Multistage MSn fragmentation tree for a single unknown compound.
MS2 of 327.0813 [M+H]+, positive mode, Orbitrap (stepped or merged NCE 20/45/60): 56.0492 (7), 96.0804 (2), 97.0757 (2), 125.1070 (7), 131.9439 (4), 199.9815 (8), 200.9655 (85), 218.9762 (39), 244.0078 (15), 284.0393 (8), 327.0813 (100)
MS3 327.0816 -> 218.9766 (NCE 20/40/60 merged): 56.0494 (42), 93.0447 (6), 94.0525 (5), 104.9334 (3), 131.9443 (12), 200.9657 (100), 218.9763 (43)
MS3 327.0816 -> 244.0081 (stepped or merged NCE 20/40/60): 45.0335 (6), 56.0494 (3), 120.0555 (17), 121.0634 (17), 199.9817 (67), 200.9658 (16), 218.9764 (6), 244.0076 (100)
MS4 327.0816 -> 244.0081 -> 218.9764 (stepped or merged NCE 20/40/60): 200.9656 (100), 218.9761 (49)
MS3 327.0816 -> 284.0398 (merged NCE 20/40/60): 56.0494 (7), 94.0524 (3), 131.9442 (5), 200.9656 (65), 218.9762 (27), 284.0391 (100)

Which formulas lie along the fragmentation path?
C13H20BrN4O+ -(C5H9N)-> C8H11BrN3O+
C13H20BrN4O+ -(C2H5N)-> C11H15BrN3O+
FORMULA	C13H19BrN4O
SMILES	Cc1c(Br)c(C(=O)N2CCN3CCCC3C2)nn1C
